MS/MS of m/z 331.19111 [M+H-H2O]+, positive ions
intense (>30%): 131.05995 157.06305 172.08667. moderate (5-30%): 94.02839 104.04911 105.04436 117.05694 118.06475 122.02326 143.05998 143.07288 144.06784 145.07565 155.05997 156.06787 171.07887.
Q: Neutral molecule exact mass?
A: 348.1950
Q: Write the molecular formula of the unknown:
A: C21H24N4O
Q: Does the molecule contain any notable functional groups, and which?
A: alcohol; secondary amine; benzene ring; pyridine; pyrazole
Q: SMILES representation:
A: C1CCC(O)(CNCc2cn(C)nc2-c2ccncc2)c2ccccc21
Q: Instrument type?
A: Orbitrap ID-X
Q: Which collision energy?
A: 60% (normalized)
